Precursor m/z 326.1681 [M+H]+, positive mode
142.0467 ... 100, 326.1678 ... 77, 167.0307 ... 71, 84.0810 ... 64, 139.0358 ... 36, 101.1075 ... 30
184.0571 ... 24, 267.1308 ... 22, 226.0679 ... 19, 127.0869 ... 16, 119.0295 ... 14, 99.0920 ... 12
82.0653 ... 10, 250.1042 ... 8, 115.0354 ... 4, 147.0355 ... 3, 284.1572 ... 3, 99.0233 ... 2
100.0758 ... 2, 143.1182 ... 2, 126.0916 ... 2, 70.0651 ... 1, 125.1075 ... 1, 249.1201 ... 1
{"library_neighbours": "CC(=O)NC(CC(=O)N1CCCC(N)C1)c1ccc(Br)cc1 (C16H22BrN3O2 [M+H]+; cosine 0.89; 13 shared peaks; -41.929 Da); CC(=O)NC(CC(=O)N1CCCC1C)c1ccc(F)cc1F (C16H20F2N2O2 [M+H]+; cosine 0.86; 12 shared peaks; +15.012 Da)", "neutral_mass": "325.1602", "candidate_formulas": "C19H23N3S (-1.4 ppm), C16H21F2N3O2 (+2.0 ppm), C10H23N5O7 (+3.3 ppm), C11H22ClF2N7 (+4.6 ppm), C14H20F5N3 (+9.5 ppm); 29 CHNOPSFCl formulas within 10 ppm", "formula": "C16H21F2N3O2", "precursor_ion": "C16H22F2N3O2+", "diagnostic_ions": "84.0810 = tetrahydropyridinium (piperidine type)", "smiles": "CC(=O)NC(CC(=O)N1CCCC(N)C1)c1ccc(F)cc1F", "name": "N-[3-(3-aminopiperidin-1-yl)-1-(2,4-difluorophenyl)-3-oxopropyl]acetamide", "instrument": "Bruker timsTOF Pro 2", "collision_energy": "stepped 20/40/60 eV", "ccs": "174.5"}
